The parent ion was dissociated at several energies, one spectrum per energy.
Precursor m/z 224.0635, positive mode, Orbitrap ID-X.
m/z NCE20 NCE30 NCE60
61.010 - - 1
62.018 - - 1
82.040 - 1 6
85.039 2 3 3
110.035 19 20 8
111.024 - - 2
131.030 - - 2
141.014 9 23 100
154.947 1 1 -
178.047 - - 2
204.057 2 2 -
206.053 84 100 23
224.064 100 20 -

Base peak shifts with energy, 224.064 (C10H8F2N3O+) first, then 141.014 (C7H3F2O+) at the top of the ramp.
{"adduct": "[M+H]+", "formula": "C10H7F2N3O", "smiles": "O=C(Nc1ccn[nH]1)c1c(F)cccc1F", "name": "CRAC intermediate 1"}
